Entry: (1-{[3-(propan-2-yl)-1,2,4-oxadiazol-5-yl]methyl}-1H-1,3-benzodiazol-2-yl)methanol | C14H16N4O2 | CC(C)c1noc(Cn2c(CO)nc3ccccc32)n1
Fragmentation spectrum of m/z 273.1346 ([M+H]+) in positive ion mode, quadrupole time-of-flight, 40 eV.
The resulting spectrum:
#Ion m/z	norm. int.
104.050	83
129.046	23
131.061	1000
143.061	23
156.057	92
185.083	135
